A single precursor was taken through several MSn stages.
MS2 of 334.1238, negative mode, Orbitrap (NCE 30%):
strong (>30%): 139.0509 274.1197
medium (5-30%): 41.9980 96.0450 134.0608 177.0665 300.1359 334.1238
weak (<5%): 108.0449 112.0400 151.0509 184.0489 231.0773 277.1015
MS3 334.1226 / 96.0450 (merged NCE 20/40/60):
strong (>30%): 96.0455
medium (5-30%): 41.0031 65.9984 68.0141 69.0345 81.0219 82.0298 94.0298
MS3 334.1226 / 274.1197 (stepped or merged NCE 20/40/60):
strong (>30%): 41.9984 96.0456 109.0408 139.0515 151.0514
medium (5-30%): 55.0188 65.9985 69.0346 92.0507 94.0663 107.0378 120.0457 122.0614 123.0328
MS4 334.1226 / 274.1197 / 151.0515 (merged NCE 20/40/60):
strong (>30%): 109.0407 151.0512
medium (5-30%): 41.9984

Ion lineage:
C16H20N3O3S-, minus C11H14N2O2S gives C5H6NO-
C16H20N3O3S-, minus C2H4S gives C14H16N3O3-, minus C7H9NO gives C7H7N2O2-
ADDUCT: [M-H]-
FORMULA: C16H21N3O3S
SMILES: Cc1noc(C)c1C(=O)NCC(c1ccoc1)N1CCSCC1
